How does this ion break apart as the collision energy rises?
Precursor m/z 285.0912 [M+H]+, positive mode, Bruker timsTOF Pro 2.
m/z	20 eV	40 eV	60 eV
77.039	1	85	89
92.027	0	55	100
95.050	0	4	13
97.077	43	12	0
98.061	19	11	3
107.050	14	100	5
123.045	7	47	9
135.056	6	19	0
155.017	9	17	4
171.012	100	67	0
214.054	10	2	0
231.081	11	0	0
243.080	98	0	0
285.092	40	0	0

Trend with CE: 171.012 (C7H7O3S+) dominant early, 92.027 (C6H4O+) dominant late.
Major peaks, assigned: 243.080 C10H15N2O3S+, 231.081 C9H15N2O3S+, 214.054 C9H12NO3S+, 171.012 C7H7O3S+, 155.017 C7H7O2S+, 107.050 C7H7O+, 98.061 C5H8NO+, 97.077 C5H9N2+
Which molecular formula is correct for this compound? C12H16N2O4S
Proposed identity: 1-(4-methoxybenzenesulfonyl)-1,4-diazepan-5-one
Structure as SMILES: C1(=O)CCN(S(=O)(=O)c2ccc(OC)cc2)CCN1
